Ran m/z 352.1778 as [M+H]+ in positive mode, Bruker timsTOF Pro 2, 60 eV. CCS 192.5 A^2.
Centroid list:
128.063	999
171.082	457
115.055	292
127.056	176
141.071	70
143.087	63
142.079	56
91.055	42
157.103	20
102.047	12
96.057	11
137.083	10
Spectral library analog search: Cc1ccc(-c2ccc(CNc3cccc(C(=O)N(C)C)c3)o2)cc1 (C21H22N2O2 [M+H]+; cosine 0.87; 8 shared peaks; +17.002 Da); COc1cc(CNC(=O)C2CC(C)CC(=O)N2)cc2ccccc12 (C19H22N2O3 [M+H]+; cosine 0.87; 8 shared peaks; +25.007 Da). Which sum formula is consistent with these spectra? C19H21N5O2. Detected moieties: amide; benzene ring. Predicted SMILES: Cc1nnc2n1CC(C(N)=O)N(C(=O)c1ccc(C3=CCCC3)cc1)C2. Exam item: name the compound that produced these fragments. 7-[4-(cyclopent-1-en-1-yl)benzoyl]-3-methyl-5H,6H,7H,8H-[1,2,4]triazolo[4,3-a]pyrazine-6-carboxamide.
